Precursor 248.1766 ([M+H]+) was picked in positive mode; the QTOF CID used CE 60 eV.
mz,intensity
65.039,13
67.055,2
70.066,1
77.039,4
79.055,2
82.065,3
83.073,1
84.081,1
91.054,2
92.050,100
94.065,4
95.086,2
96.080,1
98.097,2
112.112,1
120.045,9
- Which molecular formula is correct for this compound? C14H21N3O
- Propose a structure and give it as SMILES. C1(CN)C(C)CCCN1C(=O)c1cncc(C)c1
